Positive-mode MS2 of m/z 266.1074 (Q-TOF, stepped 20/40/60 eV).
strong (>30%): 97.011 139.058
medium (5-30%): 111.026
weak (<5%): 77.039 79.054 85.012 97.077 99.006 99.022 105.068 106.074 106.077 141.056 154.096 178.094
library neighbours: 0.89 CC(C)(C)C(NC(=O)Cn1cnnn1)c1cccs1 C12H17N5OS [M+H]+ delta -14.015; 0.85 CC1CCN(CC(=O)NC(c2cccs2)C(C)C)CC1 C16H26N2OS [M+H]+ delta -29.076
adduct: [M+H]+
neutral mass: 265.0997
candidate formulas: C11H21ClNO2P (+1.1 ppm), C11H15N5OS (+1.5 ppm), C9H17FN3O3P (+3.6 ppm), C13H16ClN3O (+7.3 ppm); 17 CHNOPSFCl formulas within 10 ppm
formula: C11H15N5OS
fragments: 139.058 C8H11S+; 97.011 C5H5S+
smiles: CC(C)C(NC(=O)Cn1cnnn1)c1cccs1
